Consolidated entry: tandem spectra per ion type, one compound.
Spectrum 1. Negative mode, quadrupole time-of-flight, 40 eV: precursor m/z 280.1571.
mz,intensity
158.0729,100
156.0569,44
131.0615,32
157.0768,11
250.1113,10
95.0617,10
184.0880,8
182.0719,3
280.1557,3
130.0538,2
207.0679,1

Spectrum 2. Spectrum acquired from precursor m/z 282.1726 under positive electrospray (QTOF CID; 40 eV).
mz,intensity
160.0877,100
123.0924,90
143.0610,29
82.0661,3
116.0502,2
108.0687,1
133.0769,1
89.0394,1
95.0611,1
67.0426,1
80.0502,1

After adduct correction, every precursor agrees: 281.1644 from 280.1571 as [M-H]-; 281.1653 from 282.1726 as [M+H]+.
1. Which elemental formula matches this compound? C16H19N5
2. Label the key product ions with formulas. from the [M-H]- precursor, 250.1113 C14H12N5-; 158.0729 C9H8N3-; 157.0768 C10H9N2-; 156.0569 C9H6N3-; 131.0615 C8H7N2-
3. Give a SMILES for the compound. Cc1ccc2ncnc(NC(C)c3cn(C)nc3C)c2c1
